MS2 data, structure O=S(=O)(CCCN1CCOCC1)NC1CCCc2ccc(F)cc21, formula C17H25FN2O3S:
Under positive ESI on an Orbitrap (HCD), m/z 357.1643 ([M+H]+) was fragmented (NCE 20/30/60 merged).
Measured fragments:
S (over 30%): 100.0756, 149.0762, 192.0691, 209.0958, 357.1646
M (5 to 30%): 109.0447, 122.0270, 126.0913
